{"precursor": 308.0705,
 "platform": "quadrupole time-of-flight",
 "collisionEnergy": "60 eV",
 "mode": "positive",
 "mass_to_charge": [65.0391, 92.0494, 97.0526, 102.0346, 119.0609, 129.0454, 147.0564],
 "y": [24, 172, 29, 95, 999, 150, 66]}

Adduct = [M+H]+
Formula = C13H13N3O4S
Groups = lactam, aniline nitrogen, sulfonamide, benzene ring
Smiles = Cc1noc(C)c1S(=O)(=O)N1CC(=O)Nc2ccccc21
